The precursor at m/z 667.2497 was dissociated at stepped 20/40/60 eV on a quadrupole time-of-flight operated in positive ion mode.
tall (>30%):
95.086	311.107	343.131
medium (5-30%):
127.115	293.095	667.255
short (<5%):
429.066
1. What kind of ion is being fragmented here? [2M+H]+
2. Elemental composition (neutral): C16H14F3N5
3. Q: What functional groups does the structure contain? benzene ring; pyrazole; pyrimidine; trifluoromethyl
4. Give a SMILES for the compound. Cc1cnn(C2CN(c3nc(C(F)(F)F)nc4ccccc34)C2)c1
5. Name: 4-[3-(4-methyl-1H-pyrazol-1-yl)azetidin-1-yl]-2-(trifluoromethyl)quinazoline
